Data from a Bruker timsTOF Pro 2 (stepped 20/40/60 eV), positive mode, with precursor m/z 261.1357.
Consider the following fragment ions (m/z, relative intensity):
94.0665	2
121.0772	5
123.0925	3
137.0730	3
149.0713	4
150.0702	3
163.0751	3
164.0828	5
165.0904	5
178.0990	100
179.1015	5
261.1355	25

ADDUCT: [M+H]+
FORMULA: C13H16N4O2
GROUPS: tertiary amine
SMILES: Cc1cc(CN2CCc3nn(C)c(=O)cc3C2)on1
